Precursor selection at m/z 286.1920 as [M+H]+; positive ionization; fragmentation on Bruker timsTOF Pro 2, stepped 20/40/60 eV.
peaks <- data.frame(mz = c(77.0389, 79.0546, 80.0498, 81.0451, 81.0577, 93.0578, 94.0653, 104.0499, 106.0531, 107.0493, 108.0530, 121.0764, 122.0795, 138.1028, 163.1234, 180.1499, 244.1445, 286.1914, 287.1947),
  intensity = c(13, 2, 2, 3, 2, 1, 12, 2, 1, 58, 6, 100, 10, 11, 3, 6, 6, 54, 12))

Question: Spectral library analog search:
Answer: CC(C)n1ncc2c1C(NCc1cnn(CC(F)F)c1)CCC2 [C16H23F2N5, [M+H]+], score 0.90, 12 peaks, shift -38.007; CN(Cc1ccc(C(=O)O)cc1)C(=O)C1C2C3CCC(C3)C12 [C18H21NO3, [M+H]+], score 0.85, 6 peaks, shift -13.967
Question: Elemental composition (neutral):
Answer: C17H23N3O
Question: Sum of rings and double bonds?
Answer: 8
Question: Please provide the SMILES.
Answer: CC(C)n1ncc2c1C(NCc1ccc(O)cc1)CCC2
